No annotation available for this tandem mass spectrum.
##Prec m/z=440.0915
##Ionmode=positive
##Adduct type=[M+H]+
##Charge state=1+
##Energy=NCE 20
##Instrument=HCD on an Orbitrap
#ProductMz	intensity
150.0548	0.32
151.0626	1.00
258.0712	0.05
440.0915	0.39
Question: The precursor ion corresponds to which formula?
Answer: C21H18N3O6S+
Question: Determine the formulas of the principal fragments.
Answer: 151.0626 C8H9NO2+, 150.0548 C8H8NO2+
Question: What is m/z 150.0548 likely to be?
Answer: C8H8NO2+
Question: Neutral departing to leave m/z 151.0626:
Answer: C13H9N2O4S
Question: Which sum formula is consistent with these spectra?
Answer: C21H17N3O6S
Question: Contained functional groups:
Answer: lactam, aniline nitrogen, sulfonamide, benzene ring, pyridine
Question: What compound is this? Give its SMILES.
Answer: CN1C(=O)c2cc(S(=O)(=O)Nc3ccc4c(c3)OCCO4)ccc2Oc2cccnc21
